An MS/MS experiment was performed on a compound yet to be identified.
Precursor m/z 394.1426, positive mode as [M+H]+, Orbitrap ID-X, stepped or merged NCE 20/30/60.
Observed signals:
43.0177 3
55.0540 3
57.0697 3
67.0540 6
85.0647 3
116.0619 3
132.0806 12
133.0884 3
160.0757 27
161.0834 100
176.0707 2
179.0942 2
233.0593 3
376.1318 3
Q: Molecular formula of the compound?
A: C18H23N3O5S
Q: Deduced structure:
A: c1c(S(=O)(=O)N(C)c2cccc(CCC(=O)O)c2)cnn1C1CCOCC1
